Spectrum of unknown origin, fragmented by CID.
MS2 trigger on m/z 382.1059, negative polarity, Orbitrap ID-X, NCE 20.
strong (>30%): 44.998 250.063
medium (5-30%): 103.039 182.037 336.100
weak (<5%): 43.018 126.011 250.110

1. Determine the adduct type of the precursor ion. [M+HCOO]-
2. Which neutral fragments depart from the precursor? CH2O2 (formic acid from the adduct) to 336.100
3. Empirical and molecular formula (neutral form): C17H20ClNO4
4. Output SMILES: CC(C)(Oc1ccc(Cl)cc1)C(=O)NCCC(O)c1ccco1
